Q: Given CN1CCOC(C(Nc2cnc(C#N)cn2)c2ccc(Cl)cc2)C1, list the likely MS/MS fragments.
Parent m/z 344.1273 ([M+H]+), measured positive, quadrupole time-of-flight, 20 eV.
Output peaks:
strong (>30%): 224.084
medium (5-30%): 99.068 269.059
weak (<5%): 344.128
Ion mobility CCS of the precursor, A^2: 196.2
